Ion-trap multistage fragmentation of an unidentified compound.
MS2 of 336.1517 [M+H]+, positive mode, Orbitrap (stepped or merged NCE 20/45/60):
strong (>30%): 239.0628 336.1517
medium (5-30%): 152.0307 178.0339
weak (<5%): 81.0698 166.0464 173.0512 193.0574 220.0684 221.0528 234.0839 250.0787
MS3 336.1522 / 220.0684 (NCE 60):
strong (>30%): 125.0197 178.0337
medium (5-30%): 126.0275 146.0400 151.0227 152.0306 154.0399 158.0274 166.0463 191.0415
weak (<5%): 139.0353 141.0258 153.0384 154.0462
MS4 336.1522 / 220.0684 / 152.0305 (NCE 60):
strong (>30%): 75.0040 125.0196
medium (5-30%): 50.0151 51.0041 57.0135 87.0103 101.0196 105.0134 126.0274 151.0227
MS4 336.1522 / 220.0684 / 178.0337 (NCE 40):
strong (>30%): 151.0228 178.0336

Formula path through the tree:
C17H20F2N3O2+, minus C6H12O2 gives C11H8F2N3+, minus C2H4N gives C9H4F2N2+
Give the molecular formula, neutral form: C17H19F2N3O2
What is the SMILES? Cc1cc(C(=O)NCC2CCCOC2)nn1-c1ccc(F)cc1F
